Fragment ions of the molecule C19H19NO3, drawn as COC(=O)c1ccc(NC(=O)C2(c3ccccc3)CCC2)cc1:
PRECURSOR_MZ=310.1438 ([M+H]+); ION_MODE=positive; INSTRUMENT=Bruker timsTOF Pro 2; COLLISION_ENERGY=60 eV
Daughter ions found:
MAJOR (over 30%): 103.054 91.054 115.054 204.081 117.070
MODERATE (5 to 30%): 77.039 131.086 129.070
MINOR (up to 5%): 103.018 120.044 120.020 75.023 194.097
Ion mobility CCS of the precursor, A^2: 177.7
